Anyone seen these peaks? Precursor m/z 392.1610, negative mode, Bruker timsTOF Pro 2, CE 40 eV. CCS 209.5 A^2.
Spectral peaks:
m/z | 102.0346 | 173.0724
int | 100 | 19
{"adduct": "[M-H]-", "candidate_formulas": "C22H23N3O4 (-1.5 ppm), C15H20F5N7 (-4.5 ppm), C18H30F2NO2PS (-5.1 ppm), C16H25F2N3O6 (-7.3 ppm); 97 CHNOPSFCl formulas within 10 ppm", "formula": "C22H23N3O4", "fragments": "173.0724 C10H9N2O-, 102.0346 C7H4N-", "smiles": "CCc1cccc(C)c1NC(=O)COC(=O)c1nn(CC)c(=O)c2ccccc12"}
